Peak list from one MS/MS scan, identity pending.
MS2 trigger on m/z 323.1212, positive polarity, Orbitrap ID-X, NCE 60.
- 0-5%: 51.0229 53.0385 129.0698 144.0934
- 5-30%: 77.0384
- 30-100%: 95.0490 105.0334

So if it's [M+H]+, the molecule itself is 323.1212 - 1.0073 = 322.1139 Da.
Considering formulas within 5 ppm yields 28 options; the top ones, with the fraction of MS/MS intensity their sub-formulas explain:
C19H18N2OS -0.2 ppm, 100%
C11H14N8O4 +0.4 ppm, 100%
C21H19ClO +4.6 ppm, 100%
Equally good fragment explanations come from C19H18N2OS and C11H14N8O4. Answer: C19H18N2OS, with -0.2 ppm error and RDBE 12.
Main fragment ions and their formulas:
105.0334 C7H5O+, loss of C12H14N2S; benzoyl
77.0384 C6H5+, loss of C13H14N2OS; phenyl
So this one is INH6, C19H18N2OS, with SMILES Cc1cc(C)c(-c2csc(NC(=O)c3ccccc3)n2)c(C)c1.
